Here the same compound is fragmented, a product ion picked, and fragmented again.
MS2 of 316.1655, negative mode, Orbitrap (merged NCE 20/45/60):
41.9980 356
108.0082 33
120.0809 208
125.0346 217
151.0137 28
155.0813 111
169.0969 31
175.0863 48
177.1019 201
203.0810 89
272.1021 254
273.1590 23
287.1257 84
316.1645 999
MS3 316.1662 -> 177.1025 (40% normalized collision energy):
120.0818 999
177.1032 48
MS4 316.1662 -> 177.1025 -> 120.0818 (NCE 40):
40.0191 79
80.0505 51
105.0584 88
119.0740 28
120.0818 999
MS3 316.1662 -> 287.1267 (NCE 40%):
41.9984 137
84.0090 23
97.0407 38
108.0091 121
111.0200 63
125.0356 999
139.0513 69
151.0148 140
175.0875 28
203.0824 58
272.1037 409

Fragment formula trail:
C17H22N3O3- -(C7H9NO2)-> C10H13N2O- -(C2H3NO)-> C8H10N-
C17H22N3O3- -(C2H5)-> C15H17N3O3-
1. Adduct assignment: [M-H]-
2. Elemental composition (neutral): C17H23N3O3
3. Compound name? 2-(4,4-diethyl-2,5-dioxoimidazolidin-1-yl)-N-(3,5-dimethylphenyl)acetamide
4. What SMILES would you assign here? O=C1NC(CC)(CC)C(=O)N1CC(=O)Nc1cc(C)cc(C)c1
